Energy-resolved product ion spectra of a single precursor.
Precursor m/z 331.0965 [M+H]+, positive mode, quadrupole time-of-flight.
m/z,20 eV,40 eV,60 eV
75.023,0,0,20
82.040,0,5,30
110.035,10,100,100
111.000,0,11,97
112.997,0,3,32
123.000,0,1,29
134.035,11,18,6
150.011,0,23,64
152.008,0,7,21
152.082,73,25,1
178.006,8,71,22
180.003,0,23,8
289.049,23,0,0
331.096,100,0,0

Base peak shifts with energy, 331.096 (C16H16ClN4O2+) first, then 110.035 (C4H4N3O+) at the top of the ramp.
Which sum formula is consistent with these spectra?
C16H15ClN4O2
Resolved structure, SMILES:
c1cc(Cl)cc(-c2cc(C(=O)Nc3ccnn3CCC)on2)c1
